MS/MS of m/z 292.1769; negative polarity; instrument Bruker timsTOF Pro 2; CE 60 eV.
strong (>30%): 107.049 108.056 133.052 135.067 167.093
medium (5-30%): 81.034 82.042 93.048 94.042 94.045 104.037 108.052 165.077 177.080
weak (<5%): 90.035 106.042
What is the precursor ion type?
[M-H]-
Neutral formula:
C14H23N5O2
Compound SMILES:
CCN(CC(=O)N1CC(OC)C(c2c[nH]nn2)C1)C1CC1
Putative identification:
2-[cyclopropyl(ethyl)amino]-1-[(3S,4S)-3-methoxy-4-(1H-1,2,3-triazol-4-yl)pyrrolidin-1-yl]ethan-1-one
